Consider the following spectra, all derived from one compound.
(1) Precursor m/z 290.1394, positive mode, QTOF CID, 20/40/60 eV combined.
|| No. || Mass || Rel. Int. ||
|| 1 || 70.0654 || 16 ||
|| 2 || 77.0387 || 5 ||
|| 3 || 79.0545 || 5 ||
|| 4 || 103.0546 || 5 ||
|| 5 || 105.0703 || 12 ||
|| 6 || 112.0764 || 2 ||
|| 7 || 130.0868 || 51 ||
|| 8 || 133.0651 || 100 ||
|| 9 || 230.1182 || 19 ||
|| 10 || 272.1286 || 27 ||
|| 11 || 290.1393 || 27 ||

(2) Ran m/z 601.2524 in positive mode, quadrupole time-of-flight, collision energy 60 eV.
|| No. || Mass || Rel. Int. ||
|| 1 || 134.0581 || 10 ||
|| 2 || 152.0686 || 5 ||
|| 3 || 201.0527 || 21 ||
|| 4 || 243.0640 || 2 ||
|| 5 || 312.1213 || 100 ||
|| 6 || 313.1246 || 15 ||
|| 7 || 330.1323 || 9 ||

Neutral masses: 289.1321 from 290.1394 as [M+H]+, 289.1316 from 601.2524 as [2M+Na]+.
Which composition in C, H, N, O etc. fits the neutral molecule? C16H19NO4
Major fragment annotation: from the [M+H]+ precursor, 272.1286 C16H18NO3+; 230.1182 C14H16NO2+; 133.0651 C9H9O+; 130.0868 C6H12NO2+; 70.0654 C4H8N+
SMILES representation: O=C(O)CC1CCCN1C(=O)Cc1ccc2c(c1)CCO2
